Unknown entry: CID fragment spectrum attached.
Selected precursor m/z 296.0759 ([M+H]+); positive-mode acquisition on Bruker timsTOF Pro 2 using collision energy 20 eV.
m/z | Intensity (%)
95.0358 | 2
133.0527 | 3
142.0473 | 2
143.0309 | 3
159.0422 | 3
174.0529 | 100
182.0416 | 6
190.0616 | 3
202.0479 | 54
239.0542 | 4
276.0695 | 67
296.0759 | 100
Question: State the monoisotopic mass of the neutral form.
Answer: 295.0681
Question: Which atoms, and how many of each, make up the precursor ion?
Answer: C12H9F3N5O+
Question: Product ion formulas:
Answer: 276.0695 C12H8F2N5O+; 239.0542 C10H6F3N4+; 202.0479 C9H7F3NO+; 182.0416 C9H6F2NO+; 174.0529 C8H7F3N+
Question: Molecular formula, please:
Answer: C12H8F3N5O
Question: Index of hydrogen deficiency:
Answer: 10
Question: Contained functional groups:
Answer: amide; nitrile; benzene ring; trifluoromethyl
Question: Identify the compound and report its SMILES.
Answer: N(C(=O)Cn1cnnc1C#N)c1ccc(C(F)(F)F)cc1
